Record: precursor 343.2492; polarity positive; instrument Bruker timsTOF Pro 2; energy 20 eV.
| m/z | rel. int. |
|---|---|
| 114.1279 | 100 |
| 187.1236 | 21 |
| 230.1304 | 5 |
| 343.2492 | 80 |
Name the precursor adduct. [M+H]+. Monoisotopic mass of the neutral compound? 342.2420. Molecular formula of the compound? C20H30N4O. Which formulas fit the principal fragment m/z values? 230.1304 C13H16N3O+, 114.1279 C7H16N+. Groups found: tertiary amine, aniline nitrogen, benzene ring, piperidine. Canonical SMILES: CCC(c1nc(-c2ccc(N3CCCCC3)cc2)no1)N(CC)CC.
